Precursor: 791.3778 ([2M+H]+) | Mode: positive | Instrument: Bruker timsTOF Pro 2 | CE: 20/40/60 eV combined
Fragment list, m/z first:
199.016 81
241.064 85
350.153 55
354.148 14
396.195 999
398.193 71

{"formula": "C21H30ClNO4", "precursor_ion": "C42H61Cl2N2O8+", "fragments": "350.153 C19H25ClNO3+, 199.016 C9H8ClO3+", "groups": "amide, benzene ring, pyrrolidine, aryl chloride", "smiles": "Clc1cc(C(=O)N2CCC3(CC(OCC)C3)C2)cc(OCC)c1OCCC"}
